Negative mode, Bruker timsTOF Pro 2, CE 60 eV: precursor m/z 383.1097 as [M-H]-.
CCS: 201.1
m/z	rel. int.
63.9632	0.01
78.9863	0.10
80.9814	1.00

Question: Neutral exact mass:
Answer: 384.1177
Question: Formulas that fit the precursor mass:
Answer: C16H20N2O9 (+0.3 ppm), C17H24N2O4S2 (-2.0 ppm), C20H23F3S2 (-6.1 ppm); 148 CHNOPSFCl formulas within 10 ppm
Question: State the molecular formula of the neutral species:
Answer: C17H24N2O4S2
Question: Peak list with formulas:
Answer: 80.9814 C4HS-; 78.9863 CH3O2S-
Question: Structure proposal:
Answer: CS(=O)(=O)c1cc(C(=O)NC2CCN(C(=O)C3CCCCC3)C2)cs1
